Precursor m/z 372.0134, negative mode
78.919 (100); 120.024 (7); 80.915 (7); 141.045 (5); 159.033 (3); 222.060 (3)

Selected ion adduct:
[M-H]-
Chemical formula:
C17H13BrFN3O
Which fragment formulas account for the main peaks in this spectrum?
141.045 C9H5N2-; 78.919 Br-
What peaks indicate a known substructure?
78.919 = bromide
Proposed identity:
3-bromo-N-[1-(2-fluorophenyl)-5-methyl-1H-pyrazol-4-yl]benzamide
Suggested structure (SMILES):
Cc1c(NC(=O)c2cccc(Br)c2)cnn1-c1ccccc1F
Instrument:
Bruker timsTOF Pro 2
Collision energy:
60 eV
CCS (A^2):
182.7
